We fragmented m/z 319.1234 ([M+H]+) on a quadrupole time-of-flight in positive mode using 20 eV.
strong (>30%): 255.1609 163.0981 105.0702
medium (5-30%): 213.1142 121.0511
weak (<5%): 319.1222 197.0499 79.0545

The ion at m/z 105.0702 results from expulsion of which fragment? C7H10N4O2S. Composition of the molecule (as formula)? C15H18N4O2S. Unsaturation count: 9. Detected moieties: nitrile, sulfonamide, benzene ring, pyrazole. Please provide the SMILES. Cc1cccc(CS(=O)(=O)Nc2nn(C(C)C)cc2C#N)c1.
